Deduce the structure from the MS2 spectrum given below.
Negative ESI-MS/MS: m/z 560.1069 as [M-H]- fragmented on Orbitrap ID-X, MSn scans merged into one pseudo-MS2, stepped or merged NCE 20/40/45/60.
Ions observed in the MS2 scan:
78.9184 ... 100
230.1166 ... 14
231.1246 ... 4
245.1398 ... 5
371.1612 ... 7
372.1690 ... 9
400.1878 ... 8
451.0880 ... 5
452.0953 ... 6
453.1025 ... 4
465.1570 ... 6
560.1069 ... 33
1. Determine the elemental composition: C23H28BrN7O3S
2. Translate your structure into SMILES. CNS(=O)(=O)c1ccccc1Nc1nc(Nc2ccc(N3CCN(C)CC3)cc2OC)ncc1Br
3. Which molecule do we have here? ALK inhibitor 1
